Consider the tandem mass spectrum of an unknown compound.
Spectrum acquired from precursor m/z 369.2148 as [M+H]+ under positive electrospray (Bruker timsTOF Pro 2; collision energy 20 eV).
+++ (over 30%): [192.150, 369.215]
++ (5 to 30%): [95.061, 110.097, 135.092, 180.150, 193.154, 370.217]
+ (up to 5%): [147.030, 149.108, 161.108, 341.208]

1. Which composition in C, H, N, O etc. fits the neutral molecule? C18H24N8O
2. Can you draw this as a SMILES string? CN(CC1CCCN(C)C1c1cnn(C)c1)C(=O)c1cnc2[nH]nnc2c1
